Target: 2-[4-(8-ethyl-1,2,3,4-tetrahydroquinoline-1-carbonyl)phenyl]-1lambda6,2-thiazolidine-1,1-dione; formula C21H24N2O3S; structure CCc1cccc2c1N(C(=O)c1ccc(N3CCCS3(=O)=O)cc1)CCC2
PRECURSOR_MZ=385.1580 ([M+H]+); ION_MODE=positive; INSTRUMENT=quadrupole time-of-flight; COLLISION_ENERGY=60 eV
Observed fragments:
strong (>30%): 132.045 224.038
medium (5-30%): 104.050 117.058 160.076
weak (<5%): 77.039 78.035 131.073
